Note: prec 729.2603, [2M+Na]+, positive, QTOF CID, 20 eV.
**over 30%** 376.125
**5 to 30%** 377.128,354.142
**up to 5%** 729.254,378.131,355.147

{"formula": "C17H18F3N3O2"}
